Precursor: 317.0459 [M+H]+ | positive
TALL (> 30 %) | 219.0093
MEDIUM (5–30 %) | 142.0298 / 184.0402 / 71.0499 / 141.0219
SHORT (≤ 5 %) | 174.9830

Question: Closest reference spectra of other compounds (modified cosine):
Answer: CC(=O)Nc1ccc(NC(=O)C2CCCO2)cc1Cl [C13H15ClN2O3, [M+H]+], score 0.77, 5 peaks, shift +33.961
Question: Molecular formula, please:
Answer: C13H14Cl2N2O3
Question: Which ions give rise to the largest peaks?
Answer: 219.0093 C8H9Cl2N2O+, 184.0402 C11H6NO2+, 174.9830 C6H5Cl2N2+, 141.0219 C6H6ClN2+, 71.0499 C4H7O+
Question: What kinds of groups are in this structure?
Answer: amide, benzene ring, aryl chloride
Question: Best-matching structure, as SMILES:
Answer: CC(=O)Nc1cc(Cl)c(NC(=O)C2CCCO2)c(Cl)c1
Question: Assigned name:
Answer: (2R)-N-(2,6-dichloro-4-acetamidophenyl)oxolane-2-carboxamide
Question: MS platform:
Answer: Bruker timsTOF Pro 2
Question: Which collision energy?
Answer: 20/40/60 eV combined
Question: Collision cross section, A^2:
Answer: 168.1
